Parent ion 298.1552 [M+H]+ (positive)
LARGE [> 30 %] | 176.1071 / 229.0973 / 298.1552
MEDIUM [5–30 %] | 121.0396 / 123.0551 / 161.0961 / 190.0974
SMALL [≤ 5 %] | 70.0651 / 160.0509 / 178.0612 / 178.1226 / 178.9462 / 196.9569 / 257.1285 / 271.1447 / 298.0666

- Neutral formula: C17H19N3O2
- What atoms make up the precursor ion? C17H20N3O2+
- What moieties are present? amide, methoxy, benzene ring, pyrrolidine, pyrimidine
- Structure, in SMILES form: c1cc(OC)ccc1C1CCCN1C(=O)c1cncnc1C
- Instrument: Orbitrap ID-X
- Collision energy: 20% (normalized)
